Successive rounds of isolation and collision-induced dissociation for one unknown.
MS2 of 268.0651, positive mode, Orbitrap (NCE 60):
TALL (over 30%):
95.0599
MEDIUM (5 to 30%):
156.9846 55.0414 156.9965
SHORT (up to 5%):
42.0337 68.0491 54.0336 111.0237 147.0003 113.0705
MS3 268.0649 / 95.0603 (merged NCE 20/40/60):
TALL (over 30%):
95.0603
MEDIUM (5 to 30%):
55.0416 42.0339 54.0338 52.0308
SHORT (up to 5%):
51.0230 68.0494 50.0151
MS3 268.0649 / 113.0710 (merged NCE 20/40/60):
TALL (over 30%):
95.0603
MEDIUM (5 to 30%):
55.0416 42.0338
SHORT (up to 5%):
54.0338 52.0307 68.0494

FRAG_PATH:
C12H12ClFN3O+, minus C7H5ClFNO gives C5H7N2+
Adduct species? [M+H]+
State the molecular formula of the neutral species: C12H11ClFN3O
Annotation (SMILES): Cn1ccc(CNC(=O)c2ccc(F)cc2Cl)n1
